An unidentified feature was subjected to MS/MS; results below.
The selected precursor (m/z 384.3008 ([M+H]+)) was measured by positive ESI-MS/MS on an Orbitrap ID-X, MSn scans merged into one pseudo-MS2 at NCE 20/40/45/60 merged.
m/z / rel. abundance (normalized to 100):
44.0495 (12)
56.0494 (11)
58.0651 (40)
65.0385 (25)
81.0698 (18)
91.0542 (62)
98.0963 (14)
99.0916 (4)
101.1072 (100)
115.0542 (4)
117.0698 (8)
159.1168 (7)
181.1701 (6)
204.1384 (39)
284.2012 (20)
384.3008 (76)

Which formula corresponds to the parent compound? C24H37N3O. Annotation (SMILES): CN1CCN(C2CCC(NC(=O)C3CCC(c4ccccc4)CC3)CC2)CC1.
